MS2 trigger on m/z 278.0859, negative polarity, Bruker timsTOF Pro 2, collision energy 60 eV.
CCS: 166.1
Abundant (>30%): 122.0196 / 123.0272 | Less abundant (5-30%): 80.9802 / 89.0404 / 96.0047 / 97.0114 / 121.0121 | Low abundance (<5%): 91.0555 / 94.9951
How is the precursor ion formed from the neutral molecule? [M-H]-
Give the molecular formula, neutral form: C14H17NO3S
Annotated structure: CC1(C(=O)O)CCN(C(=O)c2sccc2C2CC2)C1
